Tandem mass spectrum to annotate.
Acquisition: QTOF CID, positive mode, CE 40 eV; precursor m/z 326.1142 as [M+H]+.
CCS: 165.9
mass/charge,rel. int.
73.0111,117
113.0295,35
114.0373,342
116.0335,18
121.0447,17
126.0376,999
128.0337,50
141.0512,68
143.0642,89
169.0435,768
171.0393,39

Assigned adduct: [M+H]+. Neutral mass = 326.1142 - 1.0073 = 325.1069 Da.
A 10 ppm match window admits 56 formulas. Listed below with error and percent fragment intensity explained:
C10H15N9O2S -0.1 ppm, 100%
C15H17F2N3OS +2.7 ppm, 100%
C9H19N5O6S +4.1 ppm, 100%
Coverage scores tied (C15H17F2N3OS, C10H15N9O2S); formula set to C15H17F2N3OS (+2.7 ppm, RDBE 8).
Major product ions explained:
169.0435 C7H9N2OS+, loss of C8H9F2N
143.0642 C6H11N2S+, loss of C9H7F2NO
141.0512 C8H7F2+, loss of C7H11N3OS
126.0376 C6H8NS+, loss of C9H10F2N2O
114.0373 C5H8NS+, loss of C10H10F2N2O
113.0295 C5H7NS+, loss of C10H11F2N2O
Q: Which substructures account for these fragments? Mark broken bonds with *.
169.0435 *C(=O)NCCc1ncc(C)s1
143.0642 *NCCc1ncc(C)s1
141.0512 *CCc1cc(F)cc(F)c1
126.0376 *CCc1ncc(C)s1
Answer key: 1-[2-(3,5-difluorophenyl)ethyl]-3-[2-(5-methyl-1,3-thiazol-2-yl)ethyl]urea (C15H17F2N3OS); SMILES Cc1cnc(CCNC(=O)NCCc2cc(F)cc(F)c2)s1
